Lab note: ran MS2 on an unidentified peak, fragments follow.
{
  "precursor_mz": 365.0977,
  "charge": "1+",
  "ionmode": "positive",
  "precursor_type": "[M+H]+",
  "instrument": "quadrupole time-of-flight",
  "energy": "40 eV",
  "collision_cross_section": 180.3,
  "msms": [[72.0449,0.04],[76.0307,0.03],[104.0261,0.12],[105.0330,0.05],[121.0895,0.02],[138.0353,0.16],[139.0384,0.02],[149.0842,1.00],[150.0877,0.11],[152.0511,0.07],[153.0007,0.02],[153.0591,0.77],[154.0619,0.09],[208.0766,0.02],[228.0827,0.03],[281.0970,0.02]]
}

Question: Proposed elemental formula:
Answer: C17H17FN2O4S
Question: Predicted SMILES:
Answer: c1ccc(F)c2c1OCCN2S(=O)(=O)c1cccc(C(=O)N(C)C)c1
